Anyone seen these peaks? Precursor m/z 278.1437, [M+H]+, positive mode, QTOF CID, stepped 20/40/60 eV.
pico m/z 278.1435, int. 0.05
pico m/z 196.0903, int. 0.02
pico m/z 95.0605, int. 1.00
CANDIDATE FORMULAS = C13H19N5S (+1.1 ppm), C11H21FN3O2P (+3.2 ppm), C15H20ClN3 (+6.7 ppm), C13H16FN5O (+9.1 ppm); 13 CHNOPSFCl formulas within 10 ppm
FORMULA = C13H19N5S
FRAGMENTS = 95.0605 C5H7N2+
GROUPS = pyrazole
SMILES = C1CCCC1Cc1nnc(NCc2cnn(C)c2)s1
